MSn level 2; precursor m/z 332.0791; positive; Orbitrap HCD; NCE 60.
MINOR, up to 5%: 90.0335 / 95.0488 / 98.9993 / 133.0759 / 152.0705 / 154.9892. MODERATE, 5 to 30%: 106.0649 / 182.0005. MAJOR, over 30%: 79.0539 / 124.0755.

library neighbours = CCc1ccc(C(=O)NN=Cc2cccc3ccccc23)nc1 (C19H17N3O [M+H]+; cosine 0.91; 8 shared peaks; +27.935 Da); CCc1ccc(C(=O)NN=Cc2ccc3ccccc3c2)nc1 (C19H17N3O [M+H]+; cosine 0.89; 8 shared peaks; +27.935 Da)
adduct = [M+H]+
formula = C16H14ClN3O3
precursor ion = C16H15ClN3O3+
fragments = 182.0005 C8H5ClNO2+, 106.0649 C7H8N+, 79.0539 C6H7+
name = N'-[(6-chloro-1,3-benzodioxol-5-yl)methylene]-5-ethyl-2-pyridinecarbohydrazide
smiles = CCc1ccc(C(=O)NN=Cc2cc3c(cc2Cl)OCO3)nc1
